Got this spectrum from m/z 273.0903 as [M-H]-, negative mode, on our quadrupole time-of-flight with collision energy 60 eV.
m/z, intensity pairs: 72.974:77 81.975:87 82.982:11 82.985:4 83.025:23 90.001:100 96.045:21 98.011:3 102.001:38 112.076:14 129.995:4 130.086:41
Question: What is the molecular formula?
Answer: C11H18N2O4S
Question: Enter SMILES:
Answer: CC(C)(CCC(=O)O)NC(=O)CN1CSCC1=O
Question: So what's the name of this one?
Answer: 4-methyl-4-[2-(4-oxo-1,3-thiazolidin-3-yl)acetamido]pentanoic acid
